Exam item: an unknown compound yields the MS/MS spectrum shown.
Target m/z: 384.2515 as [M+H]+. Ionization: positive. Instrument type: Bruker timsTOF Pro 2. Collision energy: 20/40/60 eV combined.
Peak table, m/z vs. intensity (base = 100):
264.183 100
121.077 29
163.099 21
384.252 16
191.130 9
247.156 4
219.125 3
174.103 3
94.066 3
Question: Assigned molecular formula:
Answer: C20H29N7O
Question: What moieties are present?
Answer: amide; secondary amine; aniline nitrogen; pyrrolidine; pyrazole; pyrimidine
Question: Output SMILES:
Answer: Cc1nc(C(=O)N(C)C)nc(N2CCC(NC3CCCn4nccc43)C2)c1C
